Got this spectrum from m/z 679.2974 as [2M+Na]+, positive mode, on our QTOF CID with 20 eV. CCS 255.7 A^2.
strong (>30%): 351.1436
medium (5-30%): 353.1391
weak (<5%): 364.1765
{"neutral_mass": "328.1535", "formula": "C17H20N4O3"}
